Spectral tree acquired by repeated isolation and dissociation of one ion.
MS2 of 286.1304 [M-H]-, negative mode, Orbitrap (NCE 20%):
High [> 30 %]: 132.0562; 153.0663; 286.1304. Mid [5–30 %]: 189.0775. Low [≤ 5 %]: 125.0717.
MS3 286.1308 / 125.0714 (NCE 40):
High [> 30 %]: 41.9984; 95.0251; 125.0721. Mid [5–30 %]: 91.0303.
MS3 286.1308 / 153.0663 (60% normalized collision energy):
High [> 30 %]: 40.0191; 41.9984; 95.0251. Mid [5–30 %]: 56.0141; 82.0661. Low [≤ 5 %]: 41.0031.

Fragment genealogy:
C14H16N5O2-, minus C8H7N3O gives C6H9N2O-
C14H16N5O2-, minus C7H7N3 gives C7H9N2O2-
Question: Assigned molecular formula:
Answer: C14H17N5O2
Question: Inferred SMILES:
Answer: O=C(CNC(=O)C1CCCN1)Nc1ccc2cn[nH]c2c1
